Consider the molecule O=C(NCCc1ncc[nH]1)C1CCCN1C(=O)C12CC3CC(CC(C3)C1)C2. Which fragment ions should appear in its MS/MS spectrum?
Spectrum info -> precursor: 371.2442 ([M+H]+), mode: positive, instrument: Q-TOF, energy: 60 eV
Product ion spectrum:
strong (>30%): 135.1176
medium (5-30%): 93.0705 107.0862
weak (<5%): 77.0395 79.0552
Collision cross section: 191.6
